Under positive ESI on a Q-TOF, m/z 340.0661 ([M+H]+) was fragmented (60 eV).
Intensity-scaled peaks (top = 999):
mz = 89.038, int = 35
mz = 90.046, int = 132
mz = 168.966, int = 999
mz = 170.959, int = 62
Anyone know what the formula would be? C14H18BrN3O2. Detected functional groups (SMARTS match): amide; urea; benzene ring; aryl bromide. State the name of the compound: N-[(3-bromophenyl)methyl]-2-(carbamoylamino)-N-(cyclopropylmethyl)acetamide. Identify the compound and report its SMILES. NC(=O)NCC(=O)N(Cc1cccc(Br)c1)CC1CC1.
